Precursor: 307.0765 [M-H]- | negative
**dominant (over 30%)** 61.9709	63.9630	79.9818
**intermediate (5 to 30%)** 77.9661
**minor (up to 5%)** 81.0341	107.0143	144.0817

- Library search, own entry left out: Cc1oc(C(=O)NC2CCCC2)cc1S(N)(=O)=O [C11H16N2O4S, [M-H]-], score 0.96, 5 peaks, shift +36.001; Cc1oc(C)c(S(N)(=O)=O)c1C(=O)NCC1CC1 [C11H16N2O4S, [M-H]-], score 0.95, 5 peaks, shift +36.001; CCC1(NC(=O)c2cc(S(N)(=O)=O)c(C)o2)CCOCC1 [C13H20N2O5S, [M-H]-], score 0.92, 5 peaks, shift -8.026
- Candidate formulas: C9H19F3N2O2S2 (-0.7 ppm), C14H16N2O4S (+2.3 ppm), C13H19Cl2FN2O (-6.7 ppm), C16H17ClO4 (+7.3 ppm), C9H14F2N6O2S (-9.5 ppm); 62 CHNOPSFCl formulas within 10 ppm
- Composition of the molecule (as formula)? C14H16N2O4S
- Structure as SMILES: Cc1oc(C(=O)Nc2ccc(CC)cc2)cc1S(N)(=O)=O
- Instrument: Bruker timsTOF Pro 2
- Energy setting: 60 eV
- Collision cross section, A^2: 182.9
